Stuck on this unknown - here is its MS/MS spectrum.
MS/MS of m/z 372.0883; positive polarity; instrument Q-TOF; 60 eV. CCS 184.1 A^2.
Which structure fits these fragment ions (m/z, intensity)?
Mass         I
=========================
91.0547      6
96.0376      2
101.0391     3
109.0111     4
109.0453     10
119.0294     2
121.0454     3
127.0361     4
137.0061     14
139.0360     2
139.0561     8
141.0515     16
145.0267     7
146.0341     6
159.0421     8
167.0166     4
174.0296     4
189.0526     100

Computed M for [M+H]+: 372.0883 - 1.0073 = 371.0810
132 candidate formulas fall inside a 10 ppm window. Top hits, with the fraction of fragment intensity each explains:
C12H14FN7O4S -0.5 ppm, 100%
C14H17F4NO4S -1.1 ppm, 100%
C17H16F3NO3S +2.0 ppm, 100%
Tied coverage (C17H16F3NO3S / C12H14FN7O4S). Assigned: C17H16F3NO3S | +2.0 ppm | RDBE 9
The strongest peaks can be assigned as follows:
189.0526 C9H8F3O+, loss of C8H9NO2S
159.0421 C8H6F3+, loss of C9H11NO3S
145.0267 C7H4F3+, loss of C10H13NO3S
141.0515 C8H7F2+, loss of C9H10FNO3S
91.0547 C7H7+, loss of C10H10F3NO3S; benzyl/tropylium
Proposed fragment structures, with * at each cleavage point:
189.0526 *Cc1ccc(OC)cc1C(F)(F)F
159.0421 *Cc1ccc(*)cc1C(F)(F)F
145.0267 *c1ccc(*)c(C(F)(F)F)c1
The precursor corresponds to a C17H16F3NO3S species with structure COc1ccc(CNC(=O)c2cc3c(s2)CCOC3)c(C(F)(F)F)c1.
